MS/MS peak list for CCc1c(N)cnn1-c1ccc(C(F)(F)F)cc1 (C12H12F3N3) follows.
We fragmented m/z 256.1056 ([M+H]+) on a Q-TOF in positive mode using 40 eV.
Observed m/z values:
145.0266	100	C7H4F3+
200.0687	87
172.0373	79
95.0613	31	C5H7N2+
143.0734	27
212.0688	26
169.0765	24	C11H9N2+
96.0688	22	C5H8N2+
200.0561	20
192.0628	19
173.0353	17
198.0531	14
174.0531	12
186.0534	12
222.0531	12	C12H7F3N+
219.0723	9	C12H9F2N2+
